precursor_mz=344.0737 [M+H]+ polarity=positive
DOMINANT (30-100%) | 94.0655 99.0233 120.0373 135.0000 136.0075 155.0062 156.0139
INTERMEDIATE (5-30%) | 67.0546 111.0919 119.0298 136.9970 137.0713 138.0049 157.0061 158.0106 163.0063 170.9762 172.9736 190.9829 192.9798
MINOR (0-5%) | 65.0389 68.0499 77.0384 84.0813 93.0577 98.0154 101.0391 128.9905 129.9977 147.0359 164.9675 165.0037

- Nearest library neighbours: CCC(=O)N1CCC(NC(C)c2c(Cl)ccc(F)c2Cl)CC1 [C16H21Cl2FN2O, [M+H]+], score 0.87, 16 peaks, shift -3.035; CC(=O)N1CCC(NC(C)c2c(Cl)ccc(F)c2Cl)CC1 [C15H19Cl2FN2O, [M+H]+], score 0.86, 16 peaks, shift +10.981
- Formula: C15H16Cl2FN3O
- Identify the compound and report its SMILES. CC(NC(=O)N1CCC(C#N)CC1)c1cc(F)c(Cl)cc1Cl
- MS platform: Bruker timsTOF Pro 2
- Which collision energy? 60 eV
- Collision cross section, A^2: 178.2
